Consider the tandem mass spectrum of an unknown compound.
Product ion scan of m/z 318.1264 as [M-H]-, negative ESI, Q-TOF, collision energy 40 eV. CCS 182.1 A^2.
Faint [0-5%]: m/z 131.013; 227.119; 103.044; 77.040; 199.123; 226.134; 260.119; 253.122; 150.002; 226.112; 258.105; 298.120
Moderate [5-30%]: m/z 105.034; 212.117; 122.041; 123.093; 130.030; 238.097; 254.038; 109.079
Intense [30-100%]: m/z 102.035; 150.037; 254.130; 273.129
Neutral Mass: 319.1332
Fragments: 273.129 C15H16FN3O-, 254.130 C15H16N3O-, 212.117 C13H14N3-, 150.037 C8H5FNO-, 123.093 C7H11N2-, 122.041 C7H5FN-, 105.034 C7H5O-, 102.035 C7H4N-
Formula: C16H18FN3O3
Smiles: n1(C)nc(C(C)C)cc1C(=O)Nc1ccc(CC(=O)O)c(F)c1
